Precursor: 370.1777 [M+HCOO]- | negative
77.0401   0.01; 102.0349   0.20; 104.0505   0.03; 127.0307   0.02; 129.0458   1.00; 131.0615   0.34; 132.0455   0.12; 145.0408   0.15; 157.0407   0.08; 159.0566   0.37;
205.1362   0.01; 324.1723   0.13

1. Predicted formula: C19H23N3O2
2. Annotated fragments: 324.1723 C19H22N3O2-, 159.0566 C9H7N2O-, 157.0407 C9H5N2O-, 145.0408 C8H5N2O-, 131.0615 C8H7N2-, 129.0458 C8H5N2-
3. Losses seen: CH2O2 (formic acid from the adduct) to 324.1723
4. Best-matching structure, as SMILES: O=C(Cn1ncc(=O)c2ccccc21)NCCC1CC2CCC1C2
5. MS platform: Bruker timsTOF Pro 2
6. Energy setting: 40 eV
7. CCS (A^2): 188.8
